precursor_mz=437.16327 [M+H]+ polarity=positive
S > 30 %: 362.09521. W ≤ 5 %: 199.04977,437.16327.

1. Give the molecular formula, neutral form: C23H24N4O3S
2. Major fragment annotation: 362.09521 C20H16N3O2S+
3. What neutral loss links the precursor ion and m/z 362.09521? C3H9NO
4. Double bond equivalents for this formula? 14
5. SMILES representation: COCCNC(=O)CSc1nc2c([nH]c3ccccc32)c(=O)n1-c1cccc(C)c1C
6. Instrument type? Orbitrap ID-X
7. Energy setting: NCE 20
